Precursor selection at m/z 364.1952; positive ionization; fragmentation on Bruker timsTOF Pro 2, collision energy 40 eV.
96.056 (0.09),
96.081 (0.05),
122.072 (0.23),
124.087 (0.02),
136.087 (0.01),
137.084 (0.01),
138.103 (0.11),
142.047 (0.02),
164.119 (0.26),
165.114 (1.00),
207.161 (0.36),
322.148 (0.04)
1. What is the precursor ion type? [M+H]+
2. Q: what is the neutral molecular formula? C18H23F2N5O
3. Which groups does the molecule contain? amide; tertiary amine; benzene ring; piperidine; aryl fluoride
4. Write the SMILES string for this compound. CC(C)n1cnnc1C1CCCN(CC(=O)Nc2cc(F)ccc2F)C1
